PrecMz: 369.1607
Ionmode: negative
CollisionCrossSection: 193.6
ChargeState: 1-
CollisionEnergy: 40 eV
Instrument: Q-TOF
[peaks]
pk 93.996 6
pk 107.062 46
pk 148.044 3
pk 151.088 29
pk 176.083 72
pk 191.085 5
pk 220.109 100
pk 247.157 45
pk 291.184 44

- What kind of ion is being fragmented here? [M-H]-
- Determine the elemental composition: C16H26N4O4S
- What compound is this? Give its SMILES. CC1Cc2c(C(=O)N3CCN(S(C)(=O)=O)CC3(C)C)n[nH]c2C(C)O1
